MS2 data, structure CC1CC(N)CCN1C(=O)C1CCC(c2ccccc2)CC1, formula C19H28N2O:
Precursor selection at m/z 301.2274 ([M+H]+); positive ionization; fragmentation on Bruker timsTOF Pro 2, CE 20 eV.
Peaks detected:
301.2277	999
115.1235	918
98.0968	730
159.1175	576
91.0545	138
284.2001	82
81.0700	44
187.1121	42
Collision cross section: 180.8
